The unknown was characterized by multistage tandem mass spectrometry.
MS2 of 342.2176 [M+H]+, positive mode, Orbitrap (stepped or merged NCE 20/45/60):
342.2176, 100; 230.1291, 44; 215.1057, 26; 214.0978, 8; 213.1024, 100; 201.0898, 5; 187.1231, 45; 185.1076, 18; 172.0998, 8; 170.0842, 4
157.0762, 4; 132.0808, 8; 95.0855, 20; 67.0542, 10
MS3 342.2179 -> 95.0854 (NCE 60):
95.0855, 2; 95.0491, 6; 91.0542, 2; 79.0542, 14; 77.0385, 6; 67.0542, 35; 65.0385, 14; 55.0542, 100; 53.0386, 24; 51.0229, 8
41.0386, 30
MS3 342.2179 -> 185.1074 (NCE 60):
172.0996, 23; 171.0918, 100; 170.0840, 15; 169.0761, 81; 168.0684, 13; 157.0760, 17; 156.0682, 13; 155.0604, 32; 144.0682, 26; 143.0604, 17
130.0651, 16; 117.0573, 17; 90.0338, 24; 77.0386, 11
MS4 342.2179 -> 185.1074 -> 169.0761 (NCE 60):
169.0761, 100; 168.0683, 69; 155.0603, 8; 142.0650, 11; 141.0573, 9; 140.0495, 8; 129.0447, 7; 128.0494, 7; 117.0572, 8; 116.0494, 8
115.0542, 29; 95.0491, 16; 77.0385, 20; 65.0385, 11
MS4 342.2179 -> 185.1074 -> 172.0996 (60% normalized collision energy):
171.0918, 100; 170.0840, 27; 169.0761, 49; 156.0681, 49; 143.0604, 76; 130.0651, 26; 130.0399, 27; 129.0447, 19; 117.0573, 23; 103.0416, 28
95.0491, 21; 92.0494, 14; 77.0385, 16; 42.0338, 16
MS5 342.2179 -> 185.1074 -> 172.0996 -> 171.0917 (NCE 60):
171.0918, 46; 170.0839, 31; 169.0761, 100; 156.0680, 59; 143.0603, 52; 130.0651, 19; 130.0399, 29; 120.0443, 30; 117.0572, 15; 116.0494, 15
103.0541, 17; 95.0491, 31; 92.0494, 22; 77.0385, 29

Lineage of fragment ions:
C20H28N3O2+ -(C13H17N3O2)-> C7H11+
C20H28N3O2+ -(C8H15NO2)-> C12H13N2+ -(CH4)-> C11H9N2+
C20H28N3O2+ -(C8H15NO2)-> C12H13N2+ -(CH)-> C11H12N2+ -(H)-> C11H11N2+
1. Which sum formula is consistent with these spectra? C20H27N3O2
2. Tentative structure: CCc1nc2ccc(C(=O)NC3CCC(CO)CC3)cc2nc1CC
